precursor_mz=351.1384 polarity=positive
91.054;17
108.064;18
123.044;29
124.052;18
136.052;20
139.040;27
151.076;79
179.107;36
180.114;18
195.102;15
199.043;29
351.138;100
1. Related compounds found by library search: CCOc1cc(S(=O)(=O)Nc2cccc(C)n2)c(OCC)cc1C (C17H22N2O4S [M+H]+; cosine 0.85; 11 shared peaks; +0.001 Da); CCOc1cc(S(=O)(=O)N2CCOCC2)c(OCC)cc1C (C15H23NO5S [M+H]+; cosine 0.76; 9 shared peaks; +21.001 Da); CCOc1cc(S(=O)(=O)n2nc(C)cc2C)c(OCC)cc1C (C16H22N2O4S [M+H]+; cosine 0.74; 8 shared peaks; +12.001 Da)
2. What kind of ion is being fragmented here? [M+H]+
3. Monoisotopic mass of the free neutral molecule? 350.1300
4. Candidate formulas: C17H28ClFS2 (+1.8 ppm), C17H22N2O4S (+3.1 ppm), C12H20ClF5N4 (+4.2 ppm), C15H25ClFN2O2P (-4.3 ppm), C17H23ClN4S (-5.9 ppm); 80 CHNOPSFCl formulas within 10 ppm
5. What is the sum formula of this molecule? C17H22N2O4S
6. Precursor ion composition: C17H23N2O4S+
7. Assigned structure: CCOc1cc(S(=O)(=O)Nc2ncccc2C)c(OCC)cc1C
8. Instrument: Bruker timsTOF Pro 2
9. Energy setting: stepped 20/40/60 eV
10. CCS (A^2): 183.0
